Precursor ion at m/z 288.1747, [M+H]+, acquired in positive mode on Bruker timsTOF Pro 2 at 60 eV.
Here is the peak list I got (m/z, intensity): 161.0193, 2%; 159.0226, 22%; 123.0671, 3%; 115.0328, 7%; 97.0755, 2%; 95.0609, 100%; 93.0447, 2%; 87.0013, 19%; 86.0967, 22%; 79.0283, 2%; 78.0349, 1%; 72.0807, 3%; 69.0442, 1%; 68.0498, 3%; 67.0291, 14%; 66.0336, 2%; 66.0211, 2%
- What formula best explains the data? C13H25N3O2S
- Tentative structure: CCn1cnc(S(=O)(=O)N(CC(C)C)CC(C)C)c1
- Compound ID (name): 1-ethyl-N,N-bis(2-methylpropyl)-1H-imidazole-4-sulfonamide
